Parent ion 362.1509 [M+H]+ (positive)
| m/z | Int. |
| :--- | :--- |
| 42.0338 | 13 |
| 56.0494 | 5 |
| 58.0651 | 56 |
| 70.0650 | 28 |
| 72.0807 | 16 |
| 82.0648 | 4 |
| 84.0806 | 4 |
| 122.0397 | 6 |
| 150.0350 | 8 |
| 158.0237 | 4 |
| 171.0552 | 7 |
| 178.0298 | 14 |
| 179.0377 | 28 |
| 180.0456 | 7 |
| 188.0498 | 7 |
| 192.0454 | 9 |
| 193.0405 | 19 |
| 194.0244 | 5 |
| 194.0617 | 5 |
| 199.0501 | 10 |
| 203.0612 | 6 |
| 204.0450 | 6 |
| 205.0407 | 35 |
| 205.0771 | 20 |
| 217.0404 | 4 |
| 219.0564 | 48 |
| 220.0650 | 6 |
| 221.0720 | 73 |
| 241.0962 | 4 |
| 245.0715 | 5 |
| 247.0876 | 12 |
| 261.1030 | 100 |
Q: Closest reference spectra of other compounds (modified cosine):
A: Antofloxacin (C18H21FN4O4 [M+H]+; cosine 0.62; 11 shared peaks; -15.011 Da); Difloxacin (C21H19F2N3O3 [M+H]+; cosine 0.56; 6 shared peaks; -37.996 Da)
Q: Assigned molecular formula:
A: C18H20FN3O4
Q: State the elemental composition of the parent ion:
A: C18H21FN3O4+
Q: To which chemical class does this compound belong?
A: Quinolines and derivatives / Quinoline carboxylic acids
Q: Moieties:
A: carboxylic acid; tertiary amine; aniline nitrogen; benzene ring; pyridine; piperazine; aryl fluoride
Q: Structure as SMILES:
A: CC1COc2c(N3CCN(C)CC3)c(F)cc3c(=O)c(C(=O)O)cn1c23
Q: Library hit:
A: Levofloxacin
Q: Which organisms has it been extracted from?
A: Streptomyces hygroscopicus
Q: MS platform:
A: Orbitrap ID-X
Q: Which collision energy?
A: 60% (normalized)
